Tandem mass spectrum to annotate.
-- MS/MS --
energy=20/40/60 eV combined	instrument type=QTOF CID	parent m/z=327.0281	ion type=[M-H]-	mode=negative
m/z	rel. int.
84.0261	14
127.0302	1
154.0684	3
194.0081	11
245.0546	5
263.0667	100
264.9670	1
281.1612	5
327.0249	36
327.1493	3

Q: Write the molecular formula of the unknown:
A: C13H13FN2O3S2
Q: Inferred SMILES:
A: CC1CC(NC(=O)c2cc(F)c[nH]2)c2ccsc2S1(=O)=O
